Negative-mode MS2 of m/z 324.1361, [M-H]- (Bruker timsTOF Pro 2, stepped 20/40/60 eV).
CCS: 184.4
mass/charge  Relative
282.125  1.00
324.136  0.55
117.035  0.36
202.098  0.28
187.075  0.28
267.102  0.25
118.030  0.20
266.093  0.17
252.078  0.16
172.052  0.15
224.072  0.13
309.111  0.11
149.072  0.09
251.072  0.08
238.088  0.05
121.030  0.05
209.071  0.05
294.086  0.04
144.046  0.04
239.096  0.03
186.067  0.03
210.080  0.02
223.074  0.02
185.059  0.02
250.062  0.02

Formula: C18H19N3O3
Smiles: COc1ccc(-c2cc(N(C)C(=O)c3cc(C)oc3C)n[nH]2)cc1
